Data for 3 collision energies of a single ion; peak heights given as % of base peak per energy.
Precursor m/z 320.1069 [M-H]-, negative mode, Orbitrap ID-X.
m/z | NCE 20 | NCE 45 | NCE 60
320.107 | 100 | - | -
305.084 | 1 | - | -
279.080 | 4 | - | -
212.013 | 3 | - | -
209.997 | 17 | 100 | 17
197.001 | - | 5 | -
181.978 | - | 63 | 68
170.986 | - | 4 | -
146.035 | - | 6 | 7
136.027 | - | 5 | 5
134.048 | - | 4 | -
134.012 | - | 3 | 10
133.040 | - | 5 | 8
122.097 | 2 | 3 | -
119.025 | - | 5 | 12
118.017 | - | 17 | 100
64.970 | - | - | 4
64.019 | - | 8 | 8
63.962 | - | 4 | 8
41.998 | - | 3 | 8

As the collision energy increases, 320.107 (C15H18N3O3S-) gives way to 118.017 (C6H2N2O-) as the dominant ion.
Question: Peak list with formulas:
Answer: 209.997 C7H4N3O3S-; 181.978 C6H2N2O3S-; 119.025 C6H3N2O-; 118.017 C6H2N2O-
Question: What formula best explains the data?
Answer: C15H19N3O3S
Question: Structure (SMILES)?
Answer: Cc1noc2ncc(S(=O)(=O)NCCC3=CCCCC3)cc12
